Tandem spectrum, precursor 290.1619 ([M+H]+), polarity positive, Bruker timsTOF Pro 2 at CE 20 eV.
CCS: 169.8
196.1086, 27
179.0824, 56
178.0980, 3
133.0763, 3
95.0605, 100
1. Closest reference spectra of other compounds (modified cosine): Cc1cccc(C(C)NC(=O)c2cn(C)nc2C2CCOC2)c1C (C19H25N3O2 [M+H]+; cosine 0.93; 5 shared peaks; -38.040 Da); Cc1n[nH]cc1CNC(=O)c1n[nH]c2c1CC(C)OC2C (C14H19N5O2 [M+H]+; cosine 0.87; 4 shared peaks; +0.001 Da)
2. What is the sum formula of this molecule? C14H19N5O2
3. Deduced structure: CC(NC(=O)c1c[nH]nc1C1CCOCC1)c1cn[nH]c1
